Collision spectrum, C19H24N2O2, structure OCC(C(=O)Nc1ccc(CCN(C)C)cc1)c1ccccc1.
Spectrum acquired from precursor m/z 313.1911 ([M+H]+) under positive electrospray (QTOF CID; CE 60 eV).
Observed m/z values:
77.0390	35 (C6H5+),
91.0546	19 (C7H7+),
93.0577	14 (C6H7N+),
94.0654	11 (C6H8N+),
103.0546	88 (C8H7+),
118.0655	12 (C8H8N+),
119.0728	10 (C8H9N+),
120.0811	100 (C8H10N+)
Collision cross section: 187.0
